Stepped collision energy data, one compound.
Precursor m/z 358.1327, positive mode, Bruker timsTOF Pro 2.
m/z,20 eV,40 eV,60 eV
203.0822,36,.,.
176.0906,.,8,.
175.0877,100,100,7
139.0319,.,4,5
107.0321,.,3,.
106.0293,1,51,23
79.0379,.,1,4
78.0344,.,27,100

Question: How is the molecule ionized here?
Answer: [M+H]+
Question: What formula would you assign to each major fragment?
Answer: 203.0822 C11H11N2O2+; 106.0293 C6H4NO+; 78.0344 C5H4N+
Question: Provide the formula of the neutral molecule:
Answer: C19H20ClN3O2
Question: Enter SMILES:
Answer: Cc1ccc(Cl)cc1CNC(=O)C1CCCN1C(=O)c1ccccn1
